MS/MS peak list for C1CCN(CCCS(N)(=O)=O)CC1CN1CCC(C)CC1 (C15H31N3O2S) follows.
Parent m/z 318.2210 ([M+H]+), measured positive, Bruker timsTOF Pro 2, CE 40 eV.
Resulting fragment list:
LOW ABUNDANCE: 98.0972	113.1202	136.0440	166.0647	167.0643	167.0676
LESS ABUNDANT: 138.1289	318.2169
ABUNDANT: 112.1129	122.0276	165.0700	219.1165
CCS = 169.3
